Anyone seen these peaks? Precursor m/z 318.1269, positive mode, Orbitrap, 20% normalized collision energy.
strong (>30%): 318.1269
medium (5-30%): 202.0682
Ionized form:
[M+H]+
What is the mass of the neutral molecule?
317.1198
Formulas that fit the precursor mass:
C16H19N3O2S (-0.5 ppm), C8H23N5O4S2 (+1.5 ppm), C11H19F4N3OS (+3.6 ppm), C9H16FN9OS (+4.3 ppm), C11H14F3N7O (-4.9 ppm); 25 CHNOPSFCl formulas within 5 ppm
Formula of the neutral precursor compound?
C16H19N3O2S
Putative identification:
2-cyclopropyl-6-ethyl-N-(4-methanesulfonylphenyl)pyrimidin-4-amine
Can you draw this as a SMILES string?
CCc1cc(Nc2ccc(S(C)(=O)=O)cc2)nc(C2CC2)n1
